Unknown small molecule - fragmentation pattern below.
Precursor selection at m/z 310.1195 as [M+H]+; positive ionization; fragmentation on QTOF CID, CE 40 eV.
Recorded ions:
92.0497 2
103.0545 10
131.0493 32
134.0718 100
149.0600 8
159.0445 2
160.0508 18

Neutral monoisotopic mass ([M+H]+): 310.1195 - 1.0073 = 309.1122 Da
Of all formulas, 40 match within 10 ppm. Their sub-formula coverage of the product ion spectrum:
C10H15N9OS +0.6 ppm, 100%
C14H16FN3O4 -0.8 ppm, 100%
C17H15N3O3 +2.9 ppm, 100%
Rather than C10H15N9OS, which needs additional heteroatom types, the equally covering C17H15N3O3 is selected (+2.9 ppm, RDBE 12).
Product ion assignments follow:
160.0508 C8H6N3O+, loss of C9H10O2
149.0600 C9H9O2+, loss of C8H7N3O
134.0718 C7H8N3+, loss of C10H8O3
131.0493 C9H7O+, loss of C8H9N3O2
103.0545 C8H7+, loss of C9H9N3O3
Cleavage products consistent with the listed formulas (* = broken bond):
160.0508 *C(=O)Nc1nc2ccccc2[nH]1
149.0600 *CCc1ccccc1C(=O)O
134.0718 *Nc1nc2ccccc2[nH]1
103.0545 *CCc1ccccc1*
Answer: C17H15N3O3, O=C(CCc1ccccc1C(=O)O)Nc1nc2ccccc2[nH]1
Other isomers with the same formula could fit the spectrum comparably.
